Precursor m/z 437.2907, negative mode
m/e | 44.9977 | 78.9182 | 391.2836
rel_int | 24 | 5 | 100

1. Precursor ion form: [M+HCOO]-
2. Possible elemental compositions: C24H40O4 (-0.4 ppm), C19H41ClN4O2 (+1.8 ppm), C25H41FS (+3.1 ppm), C21H41FO5 (-3.3 ppm); 10 CHNOPSFCl formulas within 5 ppm
3. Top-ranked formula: C24H40O4
4. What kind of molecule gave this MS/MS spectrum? Bile acids, alcohols and derivatives
5. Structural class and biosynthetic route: Terpenoids; Steroids; Cholane steroids
6. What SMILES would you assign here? C1C(O)C2C(CCC3(C)C(C(C)CCC(=O)O)CCC23)C2(C)CCC(O)CC12
7. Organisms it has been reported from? Homo sapiens
8. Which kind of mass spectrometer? Orbitrap ID-X
9. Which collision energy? 60% (normalized)
